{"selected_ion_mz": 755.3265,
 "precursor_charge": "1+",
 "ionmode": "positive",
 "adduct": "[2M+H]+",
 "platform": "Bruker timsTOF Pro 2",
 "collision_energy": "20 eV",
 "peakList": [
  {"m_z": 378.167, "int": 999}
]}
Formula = C19H19N7O2
